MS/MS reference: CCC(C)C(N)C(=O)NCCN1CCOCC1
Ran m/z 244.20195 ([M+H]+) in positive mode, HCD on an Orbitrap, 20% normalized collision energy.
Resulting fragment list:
Tall (over 30%) at m/z 244.20210 [C12H26N3O2+]; 86.09632 [C5H12N+]; 157.13346 [C8H17N2O+].
Medium (5 to 30%) at m/z 72.04431 [C3H6NO+].
Short (up to 5%) at m/z 131.11784 [C6H15N2O+].
